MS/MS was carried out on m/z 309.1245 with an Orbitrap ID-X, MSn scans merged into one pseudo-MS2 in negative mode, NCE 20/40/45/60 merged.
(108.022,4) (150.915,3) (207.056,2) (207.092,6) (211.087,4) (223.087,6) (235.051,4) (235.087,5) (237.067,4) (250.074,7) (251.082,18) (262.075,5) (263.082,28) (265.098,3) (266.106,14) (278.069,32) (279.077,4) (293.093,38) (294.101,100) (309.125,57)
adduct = [M-H]-
candidate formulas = C18H18N2O3 (+0.1 ppm), C9H20FN6O3P (-0.2 ppm), C16H20F2N2S (+0.8 ppm), C12H24Cl2N4O (-3.0 ppm); 19 CHNOPSFCl formulas within 5 ppm
formula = C18H18N2O3
fragments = 294.101 C17H14N2O3-; 293.093 C17H13N2O3-; 278.069 C16H10N2O3-; 266.106 C16H14N2O2-; 263.082 C16H11N2O2-; 262.075 C16H10N2O2-; 251.082 C15H11N2O2-; 250.074 C15H10N2O2-
smiles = COc1ccc(-c2n[nH]c(C)c2-c2ccccc2OC)c(O)c1
